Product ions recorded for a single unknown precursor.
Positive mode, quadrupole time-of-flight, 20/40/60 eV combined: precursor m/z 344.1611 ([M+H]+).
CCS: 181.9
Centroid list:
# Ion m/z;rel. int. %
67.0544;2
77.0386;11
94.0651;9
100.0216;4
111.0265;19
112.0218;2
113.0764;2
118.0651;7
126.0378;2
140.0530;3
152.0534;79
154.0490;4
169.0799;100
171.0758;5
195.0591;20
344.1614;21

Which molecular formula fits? C16H23F2N3OS. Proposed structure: Cc1nc(C2CCCN2C(=O)NCC2CCC(F)(F)CC2)cs1.
